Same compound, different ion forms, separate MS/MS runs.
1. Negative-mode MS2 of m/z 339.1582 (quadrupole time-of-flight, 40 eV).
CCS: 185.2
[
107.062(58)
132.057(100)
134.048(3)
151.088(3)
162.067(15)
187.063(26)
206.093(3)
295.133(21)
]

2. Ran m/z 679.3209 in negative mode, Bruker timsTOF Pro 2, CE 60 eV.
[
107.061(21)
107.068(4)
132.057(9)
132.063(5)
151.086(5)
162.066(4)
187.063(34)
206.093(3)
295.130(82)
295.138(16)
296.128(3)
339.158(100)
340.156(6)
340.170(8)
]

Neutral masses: 340.1655 from 339.1582 as [M-H]-, 340.1641 from 679.3209 as [2M-H]-.
1. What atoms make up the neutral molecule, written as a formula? C17H20N6O2
2. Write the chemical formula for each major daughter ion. from the [2M-H]- precursor, 339.158 C17H19N6O2-, 295.130 C15H15N6O-, 187.063 C9H7N4O-, 132.057 C7H6N3-, 107.061 C6H7N2-
3. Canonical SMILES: Cc1ccc2nnc(CNC(=O)c3n[nH]c4c3CC(C)OC4C)n2c1
